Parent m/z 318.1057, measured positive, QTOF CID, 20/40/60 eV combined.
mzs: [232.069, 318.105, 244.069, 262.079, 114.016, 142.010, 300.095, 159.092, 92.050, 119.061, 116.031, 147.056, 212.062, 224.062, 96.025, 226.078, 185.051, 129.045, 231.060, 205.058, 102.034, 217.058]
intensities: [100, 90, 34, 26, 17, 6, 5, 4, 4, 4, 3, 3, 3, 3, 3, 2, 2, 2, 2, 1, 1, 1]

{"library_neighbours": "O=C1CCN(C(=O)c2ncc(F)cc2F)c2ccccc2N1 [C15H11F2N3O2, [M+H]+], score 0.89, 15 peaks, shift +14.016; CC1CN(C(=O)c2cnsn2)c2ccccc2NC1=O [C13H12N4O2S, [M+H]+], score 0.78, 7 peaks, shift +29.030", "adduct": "[M+H]+", "candidate_formulas": "C16H13F2N3O2 (+2.7 ppm), C9H19NO11 (+8.2 ppm), C8H21Cl2N7S (+8.8 ppm); 53 CHNOPSFCl formulas within 10 ppm", "formula": "C16H13F2N3O2", "smiles": "CC1CN(C(=O)c2ncc(F)cc2F)c2ccccc2NC1=O"}
